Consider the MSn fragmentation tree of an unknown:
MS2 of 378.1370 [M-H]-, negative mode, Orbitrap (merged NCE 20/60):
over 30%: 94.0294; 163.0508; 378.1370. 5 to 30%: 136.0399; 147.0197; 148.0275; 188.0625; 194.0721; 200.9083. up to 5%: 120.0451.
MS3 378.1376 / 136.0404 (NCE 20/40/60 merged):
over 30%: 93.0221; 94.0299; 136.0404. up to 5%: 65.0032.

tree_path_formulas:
C20H17FN5O2-, minus C13H11FN4 gives C7H6NO2-
Q: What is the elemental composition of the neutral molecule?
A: C20H18FN5O2
Q: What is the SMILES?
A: C(=O)(c1cncc(O)c1)N1CCN(c2ncnc(-c3ccccc3)c2F)CC1
